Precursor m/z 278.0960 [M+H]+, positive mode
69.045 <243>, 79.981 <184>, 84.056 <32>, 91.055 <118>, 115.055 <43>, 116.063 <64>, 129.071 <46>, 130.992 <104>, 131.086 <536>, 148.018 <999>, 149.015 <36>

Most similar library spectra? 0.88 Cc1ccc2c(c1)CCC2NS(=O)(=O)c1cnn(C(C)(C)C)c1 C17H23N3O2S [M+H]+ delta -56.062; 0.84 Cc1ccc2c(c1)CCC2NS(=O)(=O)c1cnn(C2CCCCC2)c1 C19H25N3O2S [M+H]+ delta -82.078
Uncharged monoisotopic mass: 277.0885
Identify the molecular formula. C13H15N3O2S
Which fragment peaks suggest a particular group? 91.055 = benzyl/tropylium
Detected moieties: sulfonamide, benzene ring, pyrazole
Putative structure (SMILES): Cc1ccc2c(c1)CCC2NS(=O)(=O)c1cn[nH]c1
Which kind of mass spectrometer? Bruker timsTOF Pro 2
Which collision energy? 40 eV
CCS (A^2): 165.4
